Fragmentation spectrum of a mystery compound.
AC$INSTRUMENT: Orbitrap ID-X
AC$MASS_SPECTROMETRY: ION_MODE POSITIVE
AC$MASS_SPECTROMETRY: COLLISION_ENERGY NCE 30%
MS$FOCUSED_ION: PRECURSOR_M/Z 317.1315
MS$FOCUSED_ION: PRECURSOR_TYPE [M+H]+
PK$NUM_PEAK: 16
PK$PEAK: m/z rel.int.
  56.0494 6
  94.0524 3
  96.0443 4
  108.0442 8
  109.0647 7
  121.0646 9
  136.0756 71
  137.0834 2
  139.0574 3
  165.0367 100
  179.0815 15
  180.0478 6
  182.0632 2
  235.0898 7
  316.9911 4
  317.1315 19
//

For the [M+H]+ case the neutral comes to 317.1315 - 1.0073 = 316.1242 Da.
25 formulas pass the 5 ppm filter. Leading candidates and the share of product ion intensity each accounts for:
C17H20N2O2S -1.0 ppm, 100%
C8H22FN6O2PS -1.4 ppm, 64%
C10H17FN8OS +3.9 ppm, 94%
C14H21FN2O3S -4.6 ppm, 100%
Equal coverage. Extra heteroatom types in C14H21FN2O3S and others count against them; C17H20N2O2S stands (-1.0 ppm, RDBE 9).
What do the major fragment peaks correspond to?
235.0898 C12H15N2OS+, loss of C5H6O
180.0478 C9H10NOS+, loss of C8H11NO
179.0815 C9H11N2O2+, loss of C8H10S
165.0367 C9H9OS+, loss of C8H12N2O
136.0756 C8H10NO+, loss of C9H11NOS
121.0646 C8H9O+, loss of C9H12N2OS
108.0442 C6H6NO+, loss of C11H15NOS
Portions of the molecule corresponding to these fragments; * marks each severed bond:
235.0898 *C(CC)=NNC(=O)c1csc2c1CCCC2
180.0478 *NC(=O)c1csc2c1CCCC2
179.0815 *C(=O)NN=C(CC)c1ccc(C)o1
165.0367 *C(=O)c1csc2c1CCCC2
Record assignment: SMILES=CCC(=NNC(=O)c1csc2c1CCCC2)c1ccc(C)o1; formula=C17H20N2O2S
